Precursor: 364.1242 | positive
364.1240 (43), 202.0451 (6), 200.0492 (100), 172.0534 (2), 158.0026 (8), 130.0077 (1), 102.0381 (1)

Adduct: [M+H]+
Neutral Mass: 363.1165
Formula: C16H18FN5O2S
Smiles: Oc1nnc(SCC(=O)N(CCC#N)c2ccccc2F)n1CCC
Instrument: Bruker timsTOF Pro 2
Collision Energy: 20 eV
Ccs: 178.2
